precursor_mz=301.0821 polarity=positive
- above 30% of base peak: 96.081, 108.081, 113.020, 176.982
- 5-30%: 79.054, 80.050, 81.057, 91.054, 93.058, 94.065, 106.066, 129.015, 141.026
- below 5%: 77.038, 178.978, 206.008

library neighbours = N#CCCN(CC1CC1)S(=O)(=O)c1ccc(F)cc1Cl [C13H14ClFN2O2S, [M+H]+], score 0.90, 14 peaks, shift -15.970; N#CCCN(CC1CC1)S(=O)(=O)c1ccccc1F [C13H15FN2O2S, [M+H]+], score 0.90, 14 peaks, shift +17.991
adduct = [M+H]+
neutral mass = 300.0744
candidate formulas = C21H10F2 (-0.8 ppm), C13H14F2N2O2S (+1.4 ppm), C8H15ClF2N6S (+4.2 ppm); 53 CHNOPSFCl formulas within 10 ppm
formula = C13H14F2N2O2S
fragments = 176.982 C6H3F2O2S+, 113.020 C6H3F2+, 106.066 C7H8N+, 96.081 C6H10N+, 94.065 C6H8N+
smiles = N#CCCN(CC1CC1)S(=O)(=O)c1cccc(F)c1F
name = N-(2-cyanoethyl)-N-(cyclopropylmethyl)-2,3-difluorobenzene-1-sulfonamide
instrument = Bruker timsTOF Pro 2
collision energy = 40 eV
ccs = 160.7
